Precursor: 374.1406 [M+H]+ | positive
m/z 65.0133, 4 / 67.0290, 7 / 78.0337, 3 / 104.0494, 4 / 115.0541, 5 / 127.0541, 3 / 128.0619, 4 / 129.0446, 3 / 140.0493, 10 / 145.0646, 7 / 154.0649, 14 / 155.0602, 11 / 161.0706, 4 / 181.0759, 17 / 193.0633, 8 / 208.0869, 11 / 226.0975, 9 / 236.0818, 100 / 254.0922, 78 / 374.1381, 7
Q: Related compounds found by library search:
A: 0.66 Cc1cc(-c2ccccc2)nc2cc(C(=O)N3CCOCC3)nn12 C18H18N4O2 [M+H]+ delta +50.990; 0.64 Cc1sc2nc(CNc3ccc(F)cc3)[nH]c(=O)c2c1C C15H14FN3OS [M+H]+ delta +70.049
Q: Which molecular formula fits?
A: C21H16FN5O
Q: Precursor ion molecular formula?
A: C21H17FN5O+
Q: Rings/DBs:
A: 16
Q: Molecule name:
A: N'-(3-fluorobenzylidene)-7-methyl-5-phenylpyrazolo[1,5-a]pyrimidine-3-carbohydrazide
Q: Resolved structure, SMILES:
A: Cc1cc(-c2ccccc2)nc2c(C(=O)NN=Cc3cccc(F)c3)cnn12
Q: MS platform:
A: Orbitrap ID-X, MSn scans merged into one pseudo-MS2
Q: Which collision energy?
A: stepped or merged NCE 15/20/40/60
